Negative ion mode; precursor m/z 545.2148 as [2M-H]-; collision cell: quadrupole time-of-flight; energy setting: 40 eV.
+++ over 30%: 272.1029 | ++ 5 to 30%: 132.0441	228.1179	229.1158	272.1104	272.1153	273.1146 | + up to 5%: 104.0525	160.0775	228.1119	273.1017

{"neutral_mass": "273.1113", "formula": "C14H15N3O3", "smiles": "CC(C(=O)NCc1cccc(C(=O)O)c1)n1cccn1", "name": "3-{[2-(1H-pyrazol-1-yl)propanamido]methyl}benzoic acid"}
